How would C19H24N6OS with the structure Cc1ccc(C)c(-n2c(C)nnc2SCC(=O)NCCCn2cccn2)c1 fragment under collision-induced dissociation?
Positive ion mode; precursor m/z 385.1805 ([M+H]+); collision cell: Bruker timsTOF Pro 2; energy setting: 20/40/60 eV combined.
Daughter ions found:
m/z,intensity,Ion
69.0446,0.07,C3H5N2+
109.0762,0.07,C6H9N2+
188.1186,0.10,C11H14N3+
260.0859,1.00,C13H14N3OS+
262.0835,0.06,
385.1811,0.35,C19H25N6OS+
